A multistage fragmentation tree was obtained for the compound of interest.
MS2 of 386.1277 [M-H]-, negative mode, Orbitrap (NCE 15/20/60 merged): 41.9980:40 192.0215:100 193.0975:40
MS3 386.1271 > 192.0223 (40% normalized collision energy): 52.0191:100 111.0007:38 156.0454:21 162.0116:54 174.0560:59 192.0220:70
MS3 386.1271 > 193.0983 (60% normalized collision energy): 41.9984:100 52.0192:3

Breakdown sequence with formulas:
C20H21ClN3O3- -(C10H14N2O2)-> C10H7ClNO-
C20H21ClN3O3- -(C10H8ClNO)-> C10H13N2O2-
Formula	C20H22ClN3O3
Smiles	c1ccccc1CN(CCO)C(=O)NC1CC(=O)N(c2ccc(Cl)cc2)C1
